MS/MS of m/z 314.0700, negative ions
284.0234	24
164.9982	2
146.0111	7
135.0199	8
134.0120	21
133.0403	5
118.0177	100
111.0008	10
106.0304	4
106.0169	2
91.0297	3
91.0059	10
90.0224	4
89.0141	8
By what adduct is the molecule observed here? [M-H]-. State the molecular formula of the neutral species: C16H14ClN3O2. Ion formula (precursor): C16H13ClN3O2-. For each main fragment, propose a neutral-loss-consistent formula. 284.0234 C14H7ClN3O2-, 133.0403 C7H5N2O-, 111.0008 C6H4Cl-, 90.0224 C5H2N2-, 89.0141 C5HN2-. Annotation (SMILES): Cc1noc2ncc(C(=O)NC(C)c3ccc(Cl)cc3)cc12. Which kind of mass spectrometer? Bruker timsTOF Pro 2. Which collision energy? 40 eV. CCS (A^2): 177.2.
